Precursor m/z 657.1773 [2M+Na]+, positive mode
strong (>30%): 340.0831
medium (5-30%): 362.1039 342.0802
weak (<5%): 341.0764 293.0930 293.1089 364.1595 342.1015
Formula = C13H19NO6S
Fragments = 340.0831 C13H19NNaO6S+
Instrument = Bruker timsTOF Pro 2
Collision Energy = 40 eV
Ccs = 258.1
